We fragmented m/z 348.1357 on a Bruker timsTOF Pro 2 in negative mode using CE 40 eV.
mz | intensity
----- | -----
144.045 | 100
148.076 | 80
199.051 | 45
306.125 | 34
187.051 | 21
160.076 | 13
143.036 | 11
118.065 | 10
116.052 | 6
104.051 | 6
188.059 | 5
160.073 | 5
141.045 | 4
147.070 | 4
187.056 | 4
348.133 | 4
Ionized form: [M-H]-. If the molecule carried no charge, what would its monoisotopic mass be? 349.1426. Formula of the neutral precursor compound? C20H19N3O3. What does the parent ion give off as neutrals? C2H2O (ketene) to 306.125. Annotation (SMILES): c1cc(CCNC(=O)c2ccc(-c3cnco3)cc2)ccc1NC(C)=O.
